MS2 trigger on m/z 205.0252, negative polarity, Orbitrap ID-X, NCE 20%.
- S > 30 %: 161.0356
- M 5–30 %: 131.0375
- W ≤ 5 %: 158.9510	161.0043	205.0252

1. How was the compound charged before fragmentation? [M-H]-
2. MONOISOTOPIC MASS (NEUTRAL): 206.0328
3. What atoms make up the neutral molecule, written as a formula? C9H6N2O4
4. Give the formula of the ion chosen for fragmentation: C9H5N2O4-
5. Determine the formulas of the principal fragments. 161.0356 C8H5N2O2-, 131.0375 C8H5NO-
6. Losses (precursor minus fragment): CO2 (carbon dioxide) to 161.0356
7. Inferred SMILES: O=C(O)c1cc2cccc([N+](=O)[O-])c2[nH]1
8. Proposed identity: 7-Nitroindole-2-carboxylic acid
